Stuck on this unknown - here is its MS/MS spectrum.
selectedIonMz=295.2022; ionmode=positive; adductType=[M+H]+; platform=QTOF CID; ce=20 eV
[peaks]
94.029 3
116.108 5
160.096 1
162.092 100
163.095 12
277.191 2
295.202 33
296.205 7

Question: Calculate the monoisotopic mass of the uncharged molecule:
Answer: 294.1943
Question: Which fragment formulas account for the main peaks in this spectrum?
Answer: 162.092 C10H12NO+, 116.108 C6H14NO+, 94.029 C5H4NO+
Question: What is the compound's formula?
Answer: C16H26N2O3
Question: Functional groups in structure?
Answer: amide, alcohol
Question: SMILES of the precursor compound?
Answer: CN(CC(C)(CO)CO)C(=O)c1cccn1C1CCCC1
